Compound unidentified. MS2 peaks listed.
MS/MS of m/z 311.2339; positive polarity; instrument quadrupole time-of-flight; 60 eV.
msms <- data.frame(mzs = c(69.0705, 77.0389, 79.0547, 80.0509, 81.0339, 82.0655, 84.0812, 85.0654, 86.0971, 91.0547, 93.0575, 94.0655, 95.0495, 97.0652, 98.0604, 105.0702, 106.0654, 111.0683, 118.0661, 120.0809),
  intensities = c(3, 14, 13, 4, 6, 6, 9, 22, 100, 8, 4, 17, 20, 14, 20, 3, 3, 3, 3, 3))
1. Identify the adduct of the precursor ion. [M+H]+
2. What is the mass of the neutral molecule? 310.2256
3. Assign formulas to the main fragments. 98.0604 C5H8NO+, 97.0652 C6H9O+, 95.0495 C6H7O+, 94.0655 C6H8N+, 86.0971 C5H12N+, 85.0654 C5H9O+, 79.0547 C6H7+, 77.0389 C6H5+
4. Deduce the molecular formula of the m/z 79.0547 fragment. C6H7+
5. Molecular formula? C17H30N2O3
6. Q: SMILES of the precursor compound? COC(C(=O)NCC1(N2CCCCC2)CCOCC1)C1CC1
7. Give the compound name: 2-cyclopropyl-2-methoxy-N-{[4-(piperidin-1-yl)oxan-4-yl]methyl}acetamide
